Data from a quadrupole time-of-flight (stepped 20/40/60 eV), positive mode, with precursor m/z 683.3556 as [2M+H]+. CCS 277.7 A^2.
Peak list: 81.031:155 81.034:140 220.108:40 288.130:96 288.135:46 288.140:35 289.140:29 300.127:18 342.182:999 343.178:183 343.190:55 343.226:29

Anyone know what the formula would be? C19H23N3O3
Notes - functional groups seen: amide; tertiary amine; pyridine; piperazine; furan
Can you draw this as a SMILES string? O=C(c1ccnc(OC2CCC2)c1)N1CCN(Cc2ccco2)CC1
